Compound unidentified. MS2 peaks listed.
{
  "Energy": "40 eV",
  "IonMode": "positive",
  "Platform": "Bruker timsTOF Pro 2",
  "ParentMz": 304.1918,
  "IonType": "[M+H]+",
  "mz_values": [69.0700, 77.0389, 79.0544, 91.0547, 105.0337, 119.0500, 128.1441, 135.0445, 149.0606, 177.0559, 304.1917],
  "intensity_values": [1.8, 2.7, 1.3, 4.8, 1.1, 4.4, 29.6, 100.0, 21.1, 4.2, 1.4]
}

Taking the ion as [M+H]+, the neutral mass is 304.1918 - 1.0073 = 303.1845 Da.
How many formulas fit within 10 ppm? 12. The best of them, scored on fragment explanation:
C11H25N7OS +1.3 ppm, 26%
C18H25NO3 +3.6 ppm, 100%
C16H27F2NS +4.3 ppm, 26%
C16H22FN5 -4.6 ppm, 23%
C13H26ClN5O +6.4 ppm, 90%
Formula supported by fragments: C18H25NO3, +3.6 ppm, RDBE 7.
Explaining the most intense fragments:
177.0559 C10H9O3+, loss of C8H17N
149.0606 C9H9O2+, loss of C9H17NO
135.0445 C8H7O2+, loss of C10H19NO
128.1441 C8H18N+, loss of C10H8O3
119.0500 C8H7O+, loss of C10H19NO2
91.0547 C7H7+, loss of C11H19NO3; benzyl/tropylium
Substructures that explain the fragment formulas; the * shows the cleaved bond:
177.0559 *C(=O)CCc1cccc2c1OCO2
149.0606 *CCc1cccc2c1OCO2
135.0445 *Cc1cccc2c1OCO2
128.1441 *N1CCCCC1CCC
Final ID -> CCCC1CCCCN1C(=O)CCc1cccc2c1OCO2 | C18H25NO3
